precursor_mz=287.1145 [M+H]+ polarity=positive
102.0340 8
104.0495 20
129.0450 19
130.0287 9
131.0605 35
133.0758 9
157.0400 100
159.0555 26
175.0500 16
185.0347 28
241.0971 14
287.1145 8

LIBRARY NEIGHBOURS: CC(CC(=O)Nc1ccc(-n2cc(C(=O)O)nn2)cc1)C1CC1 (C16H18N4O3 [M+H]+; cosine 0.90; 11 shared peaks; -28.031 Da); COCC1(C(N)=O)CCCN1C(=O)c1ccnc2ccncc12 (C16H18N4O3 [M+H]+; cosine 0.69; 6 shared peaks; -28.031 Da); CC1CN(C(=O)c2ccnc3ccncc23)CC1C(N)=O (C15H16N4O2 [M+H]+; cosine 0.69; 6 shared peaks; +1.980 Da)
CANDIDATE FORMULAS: C14H14N4O3 (+2.2 ppm), C8H15N8O2P (+5.8 ppm), C11H20F2O4S (+7.6 ppm); 33 CHNOPSFCl formulas within 10 ppm
FORMULA: C14H14N4O3
SMILES: C=CCCC(=O)Nc1ccc(-n2cc(C(=O)O)nn2)cc1
INSTRUMENT: Bruker timsTOF Pro 2
COLLISION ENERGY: stepped 20/40/60 eV
CCS: 175.4
